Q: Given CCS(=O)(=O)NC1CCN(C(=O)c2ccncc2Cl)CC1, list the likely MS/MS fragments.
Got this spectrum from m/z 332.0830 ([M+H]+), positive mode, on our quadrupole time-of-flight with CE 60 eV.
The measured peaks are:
mass: [78.0349, 111.9956, 113.0033, 114.0111, 119.0608, 127.0190, 131.0611, 133.0767, 139.9904, 140.0270, 153.0220, 183.0327]
RelativeIntensity: [191, 190, 279, 1000, 143, 348, 80, 117, 119, 459, 78, 113]
Collision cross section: 172.1
